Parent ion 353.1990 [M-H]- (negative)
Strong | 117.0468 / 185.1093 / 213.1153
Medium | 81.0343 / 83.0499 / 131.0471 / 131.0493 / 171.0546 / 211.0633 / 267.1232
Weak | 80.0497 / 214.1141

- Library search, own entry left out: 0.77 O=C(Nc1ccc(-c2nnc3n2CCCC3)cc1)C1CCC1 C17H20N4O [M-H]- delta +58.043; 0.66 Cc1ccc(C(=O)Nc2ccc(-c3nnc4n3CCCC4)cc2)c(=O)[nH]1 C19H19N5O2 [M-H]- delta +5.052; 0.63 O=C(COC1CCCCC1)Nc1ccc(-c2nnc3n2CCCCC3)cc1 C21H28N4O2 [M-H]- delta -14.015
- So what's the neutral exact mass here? 354.2056
- What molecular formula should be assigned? C20H26N4O2
- Can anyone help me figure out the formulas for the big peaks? 213.1153 C12H13N4-; 211.0633 C11H7N4O-; 83.0499 C5H7O-
- The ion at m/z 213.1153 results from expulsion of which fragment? C8H12O2
- From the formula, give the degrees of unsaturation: 10
- Proposed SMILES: CC(OC1CCCC1)C(=O)Nc1ccc(-c2nnc3n2CCCC3)cc1
- Instrument: Bruker timsTOF Pro 2
- Collision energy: 60 eV
- CCS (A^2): 203.5
